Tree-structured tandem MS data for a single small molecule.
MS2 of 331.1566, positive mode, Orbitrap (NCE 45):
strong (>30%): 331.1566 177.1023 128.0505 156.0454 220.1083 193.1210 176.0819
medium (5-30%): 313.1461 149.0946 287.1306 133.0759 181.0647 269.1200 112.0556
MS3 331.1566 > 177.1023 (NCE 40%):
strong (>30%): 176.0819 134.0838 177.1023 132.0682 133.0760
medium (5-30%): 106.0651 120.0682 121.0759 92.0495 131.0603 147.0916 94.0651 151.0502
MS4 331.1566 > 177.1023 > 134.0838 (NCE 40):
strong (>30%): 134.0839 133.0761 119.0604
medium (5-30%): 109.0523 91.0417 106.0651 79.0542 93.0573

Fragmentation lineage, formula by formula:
C17H20FN4O2+ -(C7H7FN2O)-> C10H13N2O+ -(C2H3O)-> C8H10N2+
1. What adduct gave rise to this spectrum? [M+H]+
2. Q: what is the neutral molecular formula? C17H19FN4O2
3. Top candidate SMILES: Cc1cc(F)cnc1C(=O)NCc1ccnc(N2CCOCC2)c1
